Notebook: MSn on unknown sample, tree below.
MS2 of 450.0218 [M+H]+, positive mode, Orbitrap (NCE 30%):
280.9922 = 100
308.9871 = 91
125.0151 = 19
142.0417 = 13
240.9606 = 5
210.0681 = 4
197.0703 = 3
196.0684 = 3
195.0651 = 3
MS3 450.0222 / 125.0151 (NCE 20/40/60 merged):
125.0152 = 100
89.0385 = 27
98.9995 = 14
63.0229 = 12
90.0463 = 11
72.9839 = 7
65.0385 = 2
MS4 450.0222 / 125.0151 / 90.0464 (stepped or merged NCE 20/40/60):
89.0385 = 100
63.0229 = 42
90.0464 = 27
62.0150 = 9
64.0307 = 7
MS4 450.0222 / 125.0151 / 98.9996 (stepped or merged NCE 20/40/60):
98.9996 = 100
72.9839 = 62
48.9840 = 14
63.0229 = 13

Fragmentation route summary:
C19H18BrClN3O3+, minus C12H12BrN3O3 gives C7H6Cl+, minus Cl gives C7H6+
C19H18BrClN3O3+, minus C12H12BrN3O3 gives C7H6Cl+, minus C2H2 gives C5H4Cl+
What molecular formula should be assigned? C19H17BrClN3O3. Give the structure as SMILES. O=C(CCCn1c(=O)[nH]c2ccc(Br)cc2c1=O)NCc1cccc(Cl)c1.
